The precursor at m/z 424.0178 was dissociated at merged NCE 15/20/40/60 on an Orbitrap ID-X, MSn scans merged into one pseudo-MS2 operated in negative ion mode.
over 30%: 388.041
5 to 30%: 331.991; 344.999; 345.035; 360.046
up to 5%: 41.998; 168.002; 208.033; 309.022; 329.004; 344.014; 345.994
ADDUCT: [M+Cl]-
CANDIDATE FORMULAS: C12H11Cl2F2N9 (+0.4 ppm), C23H10F3NS (-0.5 ppm), C20H11F4NOS (-3.5 ppm), C19H14Cl2FN3O (-3.6 ppm); 97 CHNOPSFCl formulas within 5 ppm
FORMULA: C19H14Cl2FN3O
FRAGMENTS: 388.041 C19H13Cl2FN3O-, 345.035 C18H12Cl2FN2-, 344.999 C17H8Cl2FN2O-
CLASS: Harmala alkaloids
NAME: Cipargamin
SMILES: CC1Cc2c([nH]c3cc(Cl)c(F)cc23)C2(N1)C(=O)Nc1ccc(Cl)cc12
